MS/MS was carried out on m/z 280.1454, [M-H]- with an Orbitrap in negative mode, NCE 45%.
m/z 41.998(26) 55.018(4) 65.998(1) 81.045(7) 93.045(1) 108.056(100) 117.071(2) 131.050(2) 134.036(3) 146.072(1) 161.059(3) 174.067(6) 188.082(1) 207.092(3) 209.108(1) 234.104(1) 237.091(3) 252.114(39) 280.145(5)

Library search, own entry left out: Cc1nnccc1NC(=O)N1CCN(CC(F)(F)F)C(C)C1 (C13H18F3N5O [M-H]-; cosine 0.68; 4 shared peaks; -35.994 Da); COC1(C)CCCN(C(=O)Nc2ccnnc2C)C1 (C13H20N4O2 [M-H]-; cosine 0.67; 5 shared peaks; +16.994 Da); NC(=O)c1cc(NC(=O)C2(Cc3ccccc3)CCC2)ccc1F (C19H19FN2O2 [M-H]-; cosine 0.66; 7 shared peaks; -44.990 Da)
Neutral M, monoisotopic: 281.1528
Anyone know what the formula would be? C17H19N3O
Which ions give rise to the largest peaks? 252.114 C15H14N3O-, 174.067 C9H8N3O-, 108.056 C5H6N3-, 81.045 C4H5N2-, 41.998 CNO-
Do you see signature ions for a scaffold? 41.998 = cyanate
Calculate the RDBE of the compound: 10
Top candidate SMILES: Cc1ncc(NC(=O)C2(Cc3ccccc3)CCC2)cn1
